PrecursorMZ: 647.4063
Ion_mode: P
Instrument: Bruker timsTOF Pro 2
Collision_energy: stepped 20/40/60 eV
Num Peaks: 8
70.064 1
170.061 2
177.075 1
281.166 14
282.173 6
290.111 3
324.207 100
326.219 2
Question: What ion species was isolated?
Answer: [2M+H]+
Question: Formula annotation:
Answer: C20H25N3O
Question: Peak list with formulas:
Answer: 324.207 C20H26N3O+, 281.166 C18H21N2O+
Question: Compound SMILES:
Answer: CN1CCC2(CCCN2C(=O)Cc2cccc3ncccc23)CC1
